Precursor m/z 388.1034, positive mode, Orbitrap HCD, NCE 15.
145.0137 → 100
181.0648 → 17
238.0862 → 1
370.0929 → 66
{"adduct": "[M+H]+", "formula": "C20H21NO3S2", "precursor_ion": "C20H22NO3S2+", "groups": "amide, alcohol, thioether, benzene ring", "smiles": "O=C(NCC1(O)CSCCSC1)C1c2ccccc2Oc2ccccc21"}
